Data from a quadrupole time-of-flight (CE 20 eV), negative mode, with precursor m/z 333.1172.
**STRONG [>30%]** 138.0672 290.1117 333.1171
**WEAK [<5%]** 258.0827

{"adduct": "[M-H]-", "neutral_mass": "334.1241", "formula": "C16H16F2N4O2", "smiles": "COCc1cc(NC(=O)N2CCc3c(F)cc(F)cc3C2)ncn1", "name": "5,7-difluoro-N-[6-(methoxymethyl)pyrimidin-4-yl]-1,2,3,4-tetrahydroisoquinoline-2-carboxamide"}
